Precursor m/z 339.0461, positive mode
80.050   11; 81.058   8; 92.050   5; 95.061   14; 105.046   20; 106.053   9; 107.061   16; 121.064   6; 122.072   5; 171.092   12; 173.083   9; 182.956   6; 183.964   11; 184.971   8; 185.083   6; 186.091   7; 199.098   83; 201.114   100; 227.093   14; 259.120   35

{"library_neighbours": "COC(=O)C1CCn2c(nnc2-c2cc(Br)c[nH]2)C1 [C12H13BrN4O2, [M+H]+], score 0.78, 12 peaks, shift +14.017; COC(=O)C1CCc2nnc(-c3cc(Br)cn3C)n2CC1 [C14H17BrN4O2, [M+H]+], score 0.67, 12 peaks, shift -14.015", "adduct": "[M+H]+", "formula": "C13H15BrN4O2", "smiles": "COC(=O)C1CCc2nnc(-c3cc(Br)cn3C)n2C1", "instrument": "Bruker timsTOF Pro 2", "collision_energy": "60 eV", "ccs": "167.9"}
